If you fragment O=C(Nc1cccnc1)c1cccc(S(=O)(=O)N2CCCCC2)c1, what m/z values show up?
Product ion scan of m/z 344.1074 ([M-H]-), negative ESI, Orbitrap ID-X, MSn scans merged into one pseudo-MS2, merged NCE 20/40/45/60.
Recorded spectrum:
strong (>30%): 63.962 [O2S-] 64.970 [HO2S-] 148.044 [C5H10NO2S-] 344.107 [C17H18N3O3S-]
medium (5-30%): 93.046 [C5H5N2-] 119.025 [C6H3N2O-] 196.064 [C12H8N2O-]
weak (<5%): 108.022
